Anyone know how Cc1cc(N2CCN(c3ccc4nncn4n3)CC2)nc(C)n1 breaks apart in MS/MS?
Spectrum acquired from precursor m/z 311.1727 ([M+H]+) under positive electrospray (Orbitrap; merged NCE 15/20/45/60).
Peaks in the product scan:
Ion m/z | Relative | Annotation
68.0495 | 3 | C4H6N+
107.0603 | 6 | C6H7N2+
109.0760 | 5 | C6H9N2+
121.0508 | 3 | C5H5N4+
123.0916 | 6 | 
136.0869 | 3 | C7H10N3+
137.0946 | 3 | C7H11N3+
150.1023 | 17 | C8H12N3+
162.0772 | 6 | C7H8N5+
176.1181 | 18 | C10H14N3+
188.0929 | 3 | C9H10N5+
311.1726 | 100 | C15H19N8+
